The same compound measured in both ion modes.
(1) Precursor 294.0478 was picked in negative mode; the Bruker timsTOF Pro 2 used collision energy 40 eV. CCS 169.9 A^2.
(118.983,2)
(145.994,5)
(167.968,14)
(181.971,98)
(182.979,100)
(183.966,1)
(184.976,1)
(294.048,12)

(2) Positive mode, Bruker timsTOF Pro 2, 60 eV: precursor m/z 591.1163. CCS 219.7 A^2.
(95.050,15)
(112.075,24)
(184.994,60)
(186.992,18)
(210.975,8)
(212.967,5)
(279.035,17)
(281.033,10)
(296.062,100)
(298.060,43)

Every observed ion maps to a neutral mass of 295.0551 from 294.0478 as [M-H]-; 295.0545 from 591.1163 as [2M+H]+.
So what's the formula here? C13H14ClN3OS. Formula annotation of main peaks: from the [M-H]- precursor, 182.979 C7H4ClN2S-; 181.971 C7H3ClN2S-; 167.968 C7H3ClNS-; 145.994 C7H2N2S-. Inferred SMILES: O=C1CCCC(CNc2nc3cc(Cl)ccc3s2)N1.
